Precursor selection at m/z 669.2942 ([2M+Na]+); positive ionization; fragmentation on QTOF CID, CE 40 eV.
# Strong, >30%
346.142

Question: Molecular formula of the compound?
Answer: C20H21NO3
Question: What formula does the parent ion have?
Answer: C40H42N2NaO6+
Question: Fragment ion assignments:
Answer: 346.142 C20H21NNaO3+
